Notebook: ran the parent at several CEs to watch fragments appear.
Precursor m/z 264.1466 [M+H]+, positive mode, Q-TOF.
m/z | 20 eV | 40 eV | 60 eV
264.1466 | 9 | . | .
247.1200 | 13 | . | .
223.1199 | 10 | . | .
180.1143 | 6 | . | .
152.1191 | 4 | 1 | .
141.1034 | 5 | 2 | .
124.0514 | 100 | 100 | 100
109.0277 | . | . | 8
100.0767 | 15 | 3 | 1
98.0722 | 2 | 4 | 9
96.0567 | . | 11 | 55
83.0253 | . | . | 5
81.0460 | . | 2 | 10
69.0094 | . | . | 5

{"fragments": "247.1200 C12H15N4O2+, 124.0514 C5H6N3O+, 96.0567 C4H6N3+", "formula": "C12H17N5O2", "smiles": "Cc1cc(NC(=O)Nc2c(C)noc2C(C)C)[nH]n1"}
